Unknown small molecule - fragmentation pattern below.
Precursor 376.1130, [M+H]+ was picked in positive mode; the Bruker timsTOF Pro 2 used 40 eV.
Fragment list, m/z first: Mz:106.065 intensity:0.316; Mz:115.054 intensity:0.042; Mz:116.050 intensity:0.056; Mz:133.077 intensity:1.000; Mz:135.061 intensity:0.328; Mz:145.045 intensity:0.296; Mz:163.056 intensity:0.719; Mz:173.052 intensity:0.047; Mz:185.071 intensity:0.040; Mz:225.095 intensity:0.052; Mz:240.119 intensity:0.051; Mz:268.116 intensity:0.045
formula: C18H18FN3O3S
groups: amide; aniline nitrogen; sulfonamide; benzene ring; aryl fluoride
smiles: NS(=O)(=O)N1CCc2ccc(NC(=O)C3CC3c3ccccc3F)cc21
